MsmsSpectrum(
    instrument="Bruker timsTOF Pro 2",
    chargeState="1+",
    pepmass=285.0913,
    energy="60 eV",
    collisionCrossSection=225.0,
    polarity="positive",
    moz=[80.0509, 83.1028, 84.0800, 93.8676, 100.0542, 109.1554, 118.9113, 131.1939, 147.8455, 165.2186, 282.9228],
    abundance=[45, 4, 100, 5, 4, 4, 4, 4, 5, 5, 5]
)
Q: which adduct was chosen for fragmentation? [M+H]+. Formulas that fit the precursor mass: C12H16N2O4S (+3.3 ppm), C10H18FO6P (+5.4 ppm), C13H17O5P (+9.4 ppm); 40 CHNOPSFCl formulas within 10 ppm. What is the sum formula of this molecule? C12H16N2O4S. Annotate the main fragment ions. 84.0800 C5H10N+. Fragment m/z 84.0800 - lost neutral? C7H7NO4S. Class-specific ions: 84.0800 = tetrahydropyridinium (piperidine type). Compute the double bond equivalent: 6. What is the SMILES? O=C(O)c1cccc(NS(=O)(=O)N2CCCCC2)c1.
